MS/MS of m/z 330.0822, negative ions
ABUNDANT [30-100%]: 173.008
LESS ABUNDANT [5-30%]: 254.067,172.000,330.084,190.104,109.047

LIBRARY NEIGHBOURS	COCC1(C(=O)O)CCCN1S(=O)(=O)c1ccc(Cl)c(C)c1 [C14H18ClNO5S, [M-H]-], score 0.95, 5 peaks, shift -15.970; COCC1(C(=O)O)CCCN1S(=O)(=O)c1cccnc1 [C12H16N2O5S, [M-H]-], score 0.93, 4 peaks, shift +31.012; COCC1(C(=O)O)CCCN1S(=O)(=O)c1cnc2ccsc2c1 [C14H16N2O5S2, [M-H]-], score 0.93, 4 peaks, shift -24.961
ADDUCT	[M-H]-
FORMULA	C14H18FNO5S
RDBE	6
SMILES	COCC1(C(=O)O)CCCN1S(=O)(=O)c1cc(C)cc(F)c1
NAME	1-(3-fluoro-5-methylbenzenesulfonyl)-2-(methoxymethyl)pyrrolidine-2-carboxylic acid
INSTRUMENT	Bruker timsTOF Pro 2
COLLISION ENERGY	20 eV
CCS	170.9
